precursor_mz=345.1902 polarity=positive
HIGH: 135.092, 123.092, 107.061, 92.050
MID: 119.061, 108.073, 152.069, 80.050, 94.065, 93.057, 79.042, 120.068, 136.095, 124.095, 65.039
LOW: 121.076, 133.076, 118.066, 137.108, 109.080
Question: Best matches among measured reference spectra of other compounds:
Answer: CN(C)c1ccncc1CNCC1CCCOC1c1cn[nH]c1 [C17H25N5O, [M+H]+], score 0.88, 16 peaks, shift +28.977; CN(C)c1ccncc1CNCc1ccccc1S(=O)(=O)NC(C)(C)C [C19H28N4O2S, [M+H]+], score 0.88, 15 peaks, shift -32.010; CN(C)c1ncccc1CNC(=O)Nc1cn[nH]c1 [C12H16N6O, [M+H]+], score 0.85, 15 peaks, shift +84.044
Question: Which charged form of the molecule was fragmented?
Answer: [M+H]+
Question: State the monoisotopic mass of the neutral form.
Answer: 344.1824
Question: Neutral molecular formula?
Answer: C16H23F3N4O
Question: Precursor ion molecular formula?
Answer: C16H24F3N4O+
Question: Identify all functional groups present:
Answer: amide, secondary amine, pyridine, piperidine, trifluoromethyl
Question: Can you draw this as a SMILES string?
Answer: CC(=O)N1CC(NCc2cnccc2N(C)C)CCC1C(F)(F)F
Question: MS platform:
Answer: Bruker timsTOF Pro 2
Question: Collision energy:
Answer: 60 eV
Question: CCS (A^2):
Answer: 174.9
